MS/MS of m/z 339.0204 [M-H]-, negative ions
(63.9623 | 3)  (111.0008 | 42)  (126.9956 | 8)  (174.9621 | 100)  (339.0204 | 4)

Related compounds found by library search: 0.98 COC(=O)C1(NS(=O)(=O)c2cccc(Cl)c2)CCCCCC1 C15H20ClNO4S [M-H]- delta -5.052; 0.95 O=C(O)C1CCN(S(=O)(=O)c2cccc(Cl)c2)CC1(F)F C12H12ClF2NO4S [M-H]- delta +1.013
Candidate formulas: C8H14ClN6O3PS (+0.7 ppm), C14H13ClN2O4S (-2.3 ppm), C12H7ClF2N6O2 (-3.0 ppm), C13H10F5O3P (-3.2 ppm); 69 CHNOPSFCl formulas within 5 ppm
Deduce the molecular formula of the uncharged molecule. C14H13ClN2O4S
Main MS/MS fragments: 174.9621 C6H4ClO2S-; 111.0008 C6H4Cl-
Functional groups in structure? carboxylic acid; sulfonamide; benzene ring; pyridine; aryl chloride
In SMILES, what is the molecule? O=C(O)CN(Cc1ccccn1)S(=O)(=O)c1cccc(Cl)c1
MS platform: Orbitrap ID-X, MSn scans merged into one pseudo-MS2
Which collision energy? merged NCE 15/20/30/40/60
